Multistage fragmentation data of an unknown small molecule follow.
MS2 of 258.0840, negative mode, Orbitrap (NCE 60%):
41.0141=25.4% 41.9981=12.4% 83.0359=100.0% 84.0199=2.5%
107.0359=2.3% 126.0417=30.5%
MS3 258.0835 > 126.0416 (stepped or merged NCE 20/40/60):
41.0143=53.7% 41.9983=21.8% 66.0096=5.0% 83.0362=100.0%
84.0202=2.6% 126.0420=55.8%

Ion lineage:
C8H12N5O5- -(C5H8O4)-> C3H4N5O-
1. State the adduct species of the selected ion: [M-H]-
2. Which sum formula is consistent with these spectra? C8H13N5O5
3. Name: 6-Amino-5-azacytidine
4. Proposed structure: Nc1nc(N)n(C2OC(CO)C(O)C2O)c(=O)n1
